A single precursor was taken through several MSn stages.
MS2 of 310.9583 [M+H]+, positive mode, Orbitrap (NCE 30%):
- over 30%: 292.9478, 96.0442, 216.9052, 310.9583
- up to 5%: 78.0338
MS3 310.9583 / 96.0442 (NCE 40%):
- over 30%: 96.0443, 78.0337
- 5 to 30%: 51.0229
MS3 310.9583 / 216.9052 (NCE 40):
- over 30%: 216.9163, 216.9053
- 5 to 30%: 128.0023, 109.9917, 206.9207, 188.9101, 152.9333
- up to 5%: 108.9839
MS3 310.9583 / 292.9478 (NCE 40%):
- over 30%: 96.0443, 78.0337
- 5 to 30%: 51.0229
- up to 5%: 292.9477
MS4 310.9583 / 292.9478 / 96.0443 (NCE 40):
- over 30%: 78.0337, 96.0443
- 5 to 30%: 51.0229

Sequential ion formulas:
C12H9BrClN2O+, minus C5H6N2 gives C7H3BrClO+
C12H9BrClN2O+, minus H2O gives C12H7BrClN2+
Formula: C12H8BrClN2O
Name: 5-bromo-2-chloro-N-(2-pyridinyl)benzamide
Smiles: O=C(Nc1ccccn1)c1cc(Br)ccc1Cl
